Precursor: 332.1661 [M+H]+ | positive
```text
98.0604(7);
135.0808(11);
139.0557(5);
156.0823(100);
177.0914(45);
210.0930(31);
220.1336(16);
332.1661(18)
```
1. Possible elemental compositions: C12H22FN7OS (-0.7 ppm), C19H22FNO3 (+1.4 ppm), C14H25F4NOS (-1.4 ppm), C13H24F3NO5 (-5.5 ppm), C12H27F2N3OS2 (+7.4 ppm); 40 CHNOPSFCl formulas within 10 ppm
2. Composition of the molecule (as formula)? C19H22FNO3
3. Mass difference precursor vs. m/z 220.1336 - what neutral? C6H5FO
4. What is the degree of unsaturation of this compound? 9
5. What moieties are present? amide, benzene ring, aryl fluoride
6. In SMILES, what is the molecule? Cc1ccc(C)c(OCCC(=O)NCCOc2ccccc2F)c1
7. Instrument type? Bruker timsTOF Pro 2
8. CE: 20 eV
9. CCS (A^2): 185.3
